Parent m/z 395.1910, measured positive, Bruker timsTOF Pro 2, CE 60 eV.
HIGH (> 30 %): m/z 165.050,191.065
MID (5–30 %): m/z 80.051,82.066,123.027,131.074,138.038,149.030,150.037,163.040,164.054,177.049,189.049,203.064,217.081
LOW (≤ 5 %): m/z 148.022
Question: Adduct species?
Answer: [M+H]+
Question: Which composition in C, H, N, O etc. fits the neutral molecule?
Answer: C22H26N4OS
Question: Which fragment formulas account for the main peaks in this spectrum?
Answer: 217.081 C12H13N2S+; 191.065 C10H11N2S+; 189.049 C10H9N2S+; 177.049 C9H9N2S+; 165.050 C8H9N2S+; 150.037 C8H8NS+; 82.066 C5H8N+; 80.051 C5H6N+
Question: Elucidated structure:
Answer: Cc1ccc2sc(N3CCN(CC(=O)Nc4c(C)cccc4C)CC3)nc2c1
